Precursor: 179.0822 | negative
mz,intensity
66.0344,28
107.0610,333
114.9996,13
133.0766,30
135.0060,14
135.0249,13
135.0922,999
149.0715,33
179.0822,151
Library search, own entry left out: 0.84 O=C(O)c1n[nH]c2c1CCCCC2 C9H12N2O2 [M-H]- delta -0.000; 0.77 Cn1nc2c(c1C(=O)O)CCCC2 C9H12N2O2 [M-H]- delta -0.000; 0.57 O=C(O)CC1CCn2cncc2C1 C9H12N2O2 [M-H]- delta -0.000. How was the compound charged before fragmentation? [M-H]-. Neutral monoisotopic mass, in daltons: 180.0899. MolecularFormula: C9H12N2O2. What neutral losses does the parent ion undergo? CH2O (formaldehyde) to 149.0715; CO2 (carbon dioxide) to 135.0922; CH2O2 (formic acid (or H2O + CO)) to 133.0766. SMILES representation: O=C(O)Cc1n[nH]c2c1CCCC2. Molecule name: 2-(4,5,6,7-tetrahydro-1H-indazol-3-yl)acetic acid. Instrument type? Orbitrap ID-X. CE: NCE 15/20/60 merged.
